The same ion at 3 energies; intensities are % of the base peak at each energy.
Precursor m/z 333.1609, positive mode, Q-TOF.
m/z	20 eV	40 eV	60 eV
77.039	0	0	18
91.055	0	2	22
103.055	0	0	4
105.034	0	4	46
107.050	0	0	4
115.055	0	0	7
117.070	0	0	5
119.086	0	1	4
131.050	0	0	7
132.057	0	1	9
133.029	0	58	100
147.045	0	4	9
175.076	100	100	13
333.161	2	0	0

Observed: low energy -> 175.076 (C11H11O2+) base peak; high energy -> 133.029 (C8H5O2+) base peak.
adduct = [M+H]+
fragments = 175.076 C11H11O2+; 133.029 C8H5O2+; 105.034 C7H5O+; 91.055 C7H7+; 77.039 C6H5+
formula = C21H20N2O2
name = N-[1-(3-cyanophenyl)cyclopropyl]-3,3-dimethyl-2,3-dihydro-1-benzofuran-7-carboxamide
smiles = c1(C(=O)NC2(c3cccc(C#N)c3)CC2)cccc2c1OCC2(C)C
